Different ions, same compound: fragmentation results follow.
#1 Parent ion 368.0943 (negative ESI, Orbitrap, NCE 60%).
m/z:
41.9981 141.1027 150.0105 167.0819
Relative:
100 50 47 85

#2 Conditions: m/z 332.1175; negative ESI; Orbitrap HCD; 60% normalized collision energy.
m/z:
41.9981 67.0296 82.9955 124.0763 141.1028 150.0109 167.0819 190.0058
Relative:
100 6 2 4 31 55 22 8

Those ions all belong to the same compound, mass 333.1249 from 368.0943 as [M+Cl]-; 333.1248 from 332.1175 as [M-H]-.
FORMULA: C17H20ClN3O2
FRAGMENTS: from the [M-H]- precursor, 190.0058 C10H5ClNO-, 167.0819 C8H11N2O2-, 150.0109 C8H5ClN-, 141.1028 C7H13N2O-, 41.9981 CNO-
SMILES: NC(=O)C1(NC(=O)Cn2ccc3ccc(Cl)cc32)CCCCC1
